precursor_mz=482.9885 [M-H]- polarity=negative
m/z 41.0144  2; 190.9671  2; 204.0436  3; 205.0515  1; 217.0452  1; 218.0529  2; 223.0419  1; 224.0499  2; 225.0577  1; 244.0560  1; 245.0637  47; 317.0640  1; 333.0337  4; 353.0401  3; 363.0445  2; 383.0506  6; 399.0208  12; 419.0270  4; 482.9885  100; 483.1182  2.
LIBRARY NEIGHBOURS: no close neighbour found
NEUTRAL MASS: 483.9975
FORMULA: C19H12Cl2F2N4O3S
PRECURSOR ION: C19H11Cl2F2N4O3S-
FRAGMENTS: 245.0637 C12H7F2N4-
RDBE: 14
SMILES: Nc1ncc(C#Cc2c(F)ccc(NS(=O)(=O)c3cc(Cl)cc(CO)c3Cl)c2F)cn1
NAME: GCN2-IN-6
INSTRUMENT: Orbitrap ID-X, MSn scans merged into one pseudo-MS2
COLLISION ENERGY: NCE 20/40/45/60 merged
